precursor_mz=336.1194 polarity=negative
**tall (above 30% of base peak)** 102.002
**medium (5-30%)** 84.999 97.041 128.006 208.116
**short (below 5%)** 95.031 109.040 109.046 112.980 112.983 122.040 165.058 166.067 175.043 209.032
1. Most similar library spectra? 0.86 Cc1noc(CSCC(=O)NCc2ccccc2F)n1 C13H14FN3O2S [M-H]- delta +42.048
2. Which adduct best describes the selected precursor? [M-H]-
3. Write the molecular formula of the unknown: C16H20FN3O2S
4. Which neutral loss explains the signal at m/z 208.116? C4HFN2O2
5. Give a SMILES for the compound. c1cc(C(NC(=O)CSCc2nc(C)no2)C(C)C)ccc1F
6. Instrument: Bruker timsTOF Pro 2
7. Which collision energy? 40 eV
8. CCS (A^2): 174.4
